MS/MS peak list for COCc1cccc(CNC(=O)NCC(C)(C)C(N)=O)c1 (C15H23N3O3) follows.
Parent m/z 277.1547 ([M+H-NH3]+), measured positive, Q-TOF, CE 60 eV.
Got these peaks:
| m/z | rel. int. | ion |
|---|---|---|
| 72.0813 | 20 | C4H10N+ |
| 77.0388 | 99 | C6H5+ |
| 79.0546 | 86 | C6H7+ |
| 91.0546 | 48 | C7H7+ |
| 103.0542 | 67 | C8H7+ |
| 104.0617 | 9 | C8H8+ |
| 105.0702 | 100 | C8H9+ |
| 115.0550 | 20 | C9H7+ |
| 117.0590 | 14 | C8H7N+ |
| 117.0699 | 15 | C9H9+ |
| 127.0546 | 7 |  |
| 128.0627 | 29 |  |
| 129.0707 | 18 |  |
| 141.0705 | 34 |  |
| 142.0770 | 25 |  |
| 146.0612 | 10 | C9H8NO+ |
Ion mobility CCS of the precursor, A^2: 162.4
